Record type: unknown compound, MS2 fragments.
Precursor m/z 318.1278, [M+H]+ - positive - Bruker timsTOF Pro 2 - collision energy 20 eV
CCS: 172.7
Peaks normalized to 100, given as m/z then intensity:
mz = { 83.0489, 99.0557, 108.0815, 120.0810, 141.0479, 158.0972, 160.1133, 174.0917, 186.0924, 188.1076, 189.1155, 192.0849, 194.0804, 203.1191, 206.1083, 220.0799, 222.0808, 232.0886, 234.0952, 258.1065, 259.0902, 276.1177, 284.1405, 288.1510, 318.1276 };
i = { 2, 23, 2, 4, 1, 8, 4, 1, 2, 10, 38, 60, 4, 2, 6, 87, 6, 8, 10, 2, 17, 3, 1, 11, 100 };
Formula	C16H19N3O2S
Smiles	o1nc(CSC2CCCN(c3ccc(C)cc3)C2=O)nc1C
